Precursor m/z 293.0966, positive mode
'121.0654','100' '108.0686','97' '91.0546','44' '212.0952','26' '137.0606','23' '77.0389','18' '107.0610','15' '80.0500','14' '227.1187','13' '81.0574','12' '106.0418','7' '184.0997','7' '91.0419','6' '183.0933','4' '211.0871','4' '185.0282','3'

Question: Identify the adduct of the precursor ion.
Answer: [M+H]+
Question: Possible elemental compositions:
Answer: C11H14F6O2 (-1.6 ppm), C12H21O4PS (-1.7 ppm), C14H16N2O3S (+4.0 ppm), C10H16N2O8 (-4.6 ppm), C15H9FN6 (+7.0 ppm); 51 CHNOPSFCl formulas within 10 ppm
Question: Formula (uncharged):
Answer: C14H16N2O3S
Question: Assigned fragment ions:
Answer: 121.0654 C8H9O+, 108.0686 C6H8N2+, 91.0546 C7H7+
Question: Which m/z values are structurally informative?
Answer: 77.0389 = phenyl
Question: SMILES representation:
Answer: COc1ccc(S(=O)(=O)Nc2ncccc2C)c(C)c1
Question: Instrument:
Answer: Bruker timsTOF Pro 2
Question: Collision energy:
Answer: 40 eV
Question: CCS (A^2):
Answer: 164.5
